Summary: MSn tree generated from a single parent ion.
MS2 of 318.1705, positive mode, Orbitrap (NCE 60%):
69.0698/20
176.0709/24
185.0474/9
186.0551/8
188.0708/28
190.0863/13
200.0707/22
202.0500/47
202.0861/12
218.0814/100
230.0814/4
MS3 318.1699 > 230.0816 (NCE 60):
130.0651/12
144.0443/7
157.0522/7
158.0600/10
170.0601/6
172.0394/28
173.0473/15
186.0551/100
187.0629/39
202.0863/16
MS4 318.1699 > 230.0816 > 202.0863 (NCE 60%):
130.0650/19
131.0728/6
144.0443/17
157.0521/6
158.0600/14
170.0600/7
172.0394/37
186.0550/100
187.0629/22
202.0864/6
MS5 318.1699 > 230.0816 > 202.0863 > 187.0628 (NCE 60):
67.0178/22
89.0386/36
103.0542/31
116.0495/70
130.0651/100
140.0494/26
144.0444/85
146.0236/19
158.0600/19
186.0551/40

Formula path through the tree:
C18H24NO4+ -(C5H12O)-> C13H12NO3+ -(CO)-> C12H12NO2+ -(CH3)-> C11H9NO2+
ADDUCT	[M+H]+
FORMULA	C18H23NO4
CLASS	Organoheterocyclic compounds > Furopyridines
SMILES	COc1c2c(nc3occc13)C(CC=C(C)C)(OC)C(O)CC2
NAME	Haplophyllidine
